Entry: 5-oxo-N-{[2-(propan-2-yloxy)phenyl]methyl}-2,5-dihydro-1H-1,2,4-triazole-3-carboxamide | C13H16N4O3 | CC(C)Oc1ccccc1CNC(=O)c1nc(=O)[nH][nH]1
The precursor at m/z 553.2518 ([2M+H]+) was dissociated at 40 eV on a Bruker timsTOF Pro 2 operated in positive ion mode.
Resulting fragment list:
	107.0499 1.000
	107.0589 0.160
	109.0503 0.237
	129.0428 0.128
	149.0925 0.348
	149.0980 0.090
	150.1026 0.271
